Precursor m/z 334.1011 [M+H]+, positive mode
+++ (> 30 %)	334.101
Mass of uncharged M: 333.0936. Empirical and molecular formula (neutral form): C19H15N3OS. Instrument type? Orbitrap ID-X. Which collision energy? NCE 20%.
